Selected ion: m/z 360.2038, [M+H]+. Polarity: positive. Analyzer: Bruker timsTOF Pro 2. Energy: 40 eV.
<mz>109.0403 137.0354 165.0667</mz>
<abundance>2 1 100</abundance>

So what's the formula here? C18H25N5O3. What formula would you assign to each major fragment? 165.0667 C8H9N2O2+. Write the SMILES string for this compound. CCn1cc(OC2CCCC2NC(=O)c2nn3c(c2C)OCCC3)cn1.
